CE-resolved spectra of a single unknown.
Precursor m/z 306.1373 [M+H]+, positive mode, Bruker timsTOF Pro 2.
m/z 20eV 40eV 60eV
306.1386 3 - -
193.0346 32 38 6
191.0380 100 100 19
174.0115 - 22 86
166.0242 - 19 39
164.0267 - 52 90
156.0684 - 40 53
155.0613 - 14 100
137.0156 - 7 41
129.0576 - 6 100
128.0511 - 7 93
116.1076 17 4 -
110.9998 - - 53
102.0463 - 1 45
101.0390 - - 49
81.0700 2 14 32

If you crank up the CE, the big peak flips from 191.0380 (C10H8ClN2+) to 155.0613 (C10H7N2+).
Which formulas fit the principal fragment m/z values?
191.0380 C10H8ClN2+, 174.0115 C10H5ClN+, 156.0684 C10H8N2+, 155.0613 C10H7N2+, 128.0511 C9H6N+, 116.1076 C6H14NO+, 110.9998 C6H4Cl+, 81.0700 C6H9+
What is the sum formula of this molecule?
C16H20ClN3O
Elucidated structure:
OC1CCC(NCc2c[nH]nc2-c2ccc(Cl)cc2)CC1
Compound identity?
4-({[3-(4-chlorophenyl)-1H-pyrazol-4-yl]methyl}amino)cyclohexan-1-ol
